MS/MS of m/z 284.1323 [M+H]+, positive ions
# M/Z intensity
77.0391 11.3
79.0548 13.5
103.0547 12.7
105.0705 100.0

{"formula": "C14H21NO3S", "fragments": "105.0705 C8H9+, 103.0547 C8H7+, 79.0548 C6H7+, 77.0391 C6H5+", "name": "rac-(3R,4R)-3-[ethyl(2-phenylethyl)amino]-4-hydroxy-1lambda6-thiolane-1,1-dione", "smiles": "CCN(CCc1ccccc1)C1CS(=O)(=O)CC1O", "instrument": "Bruker timsTOF Pro 2", "collision_energy": "40 eV", "ccs": "162.7"}
